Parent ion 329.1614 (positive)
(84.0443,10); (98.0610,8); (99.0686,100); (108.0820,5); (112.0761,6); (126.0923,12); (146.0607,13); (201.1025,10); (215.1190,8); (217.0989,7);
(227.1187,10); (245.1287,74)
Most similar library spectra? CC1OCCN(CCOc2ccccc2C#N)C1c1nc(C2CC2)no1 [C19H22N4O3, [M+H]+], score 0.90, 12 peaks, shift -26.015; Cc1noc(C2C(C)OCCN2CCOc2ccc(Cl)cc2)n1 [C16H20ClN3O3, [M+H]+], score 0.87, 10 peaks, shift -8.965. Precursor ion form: [M+H]+. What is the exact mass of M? 328.1535. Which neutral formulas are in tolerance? C14H29FO3S2 (-0.3 ppm), C17H20N4O3 (+1.8 ppm), C16H25ClN2O3 (-3.8 ppm), C17H23ClF2N2 (+7.1 ppm), C14H24N4O3S (-8.5 ppm); 45 CHNOPSFCl formulas within 10 ppm. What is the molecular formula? C17H20N4O3. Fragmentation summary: 245.1287 C14H17N2O2+, 201.1025 C12H13N2O+, 146.0607 C9H8NO+, 126.0923 C7H12NO+, 84.0443 C4H6NO+. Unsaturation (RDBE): 10. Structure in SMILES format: n1c(C)noc1C1C(C)OCCN1CCOc1ccccc1C#N. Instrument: Bruker timsTOF Pro 2. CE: 40 eV. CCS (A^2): 170.1.
